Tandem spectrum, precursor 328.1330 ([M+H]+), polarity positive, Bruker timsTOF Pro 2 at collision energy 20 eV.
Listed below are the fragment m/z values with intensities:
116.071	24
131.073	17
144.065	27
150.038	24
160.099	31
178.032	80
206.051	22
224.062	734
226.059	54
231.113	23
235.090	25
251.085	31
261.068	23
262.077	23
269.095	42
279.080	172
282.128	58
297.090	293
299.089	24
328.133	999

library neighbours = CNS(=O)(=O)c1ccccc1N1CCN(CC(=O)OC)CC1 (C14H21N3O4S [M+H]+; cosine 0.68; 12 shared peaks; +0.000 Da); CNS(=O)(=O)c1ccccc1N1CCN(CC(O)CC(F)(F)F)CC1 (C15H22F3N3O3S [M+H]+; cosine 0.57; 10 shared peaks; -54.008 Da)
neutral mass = 327.1253
candidate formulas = C14H21N3O4S (+1.4 ppm), C11H20ClF2N5O2 (-5.0 ppm), C15H22NO5P (+6.6 ppm), C14H18FN3O5 (+8.2 ppm); 50 CHNOPSFCl formulas within 10 ppm
formula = C14H21N3O4S
smiles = CNS(=O)(=O)c1ccccc1N1CCN(C(C)C(=O)O)CC1
